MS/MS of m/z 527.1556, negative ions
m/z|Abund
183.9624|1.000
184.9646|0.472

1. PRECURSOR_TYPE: [M+Cl]-
2. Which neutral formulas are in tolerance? C23H32N4O4S2 (-0.6 ppm), C21H26F2N8O2S (-1.1 ppm), C23H30ClFN6OS (-2.5 ppm), C31H25F5 (-2.9 ppm), C23H35ClF2N2OS2 (+3.0 ppm); 166 CHNOPSFCl formulas within 5 ppm
3. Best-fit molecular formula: C23H32N4O4S2
4. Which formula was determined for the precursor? C23H32ClN4O4S2-
5. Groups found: amide; sulfonamide; piperidine; thiophene
6. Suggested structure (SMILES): Cc1sc(-c2noc(C3CC3)n2)cc1S(=O)(=O)N1CCC(C(=O)NC2CCC(C)CC2)CC1
7. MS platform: Orbitrap ID-X
8. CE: merged NCE 15/20/60
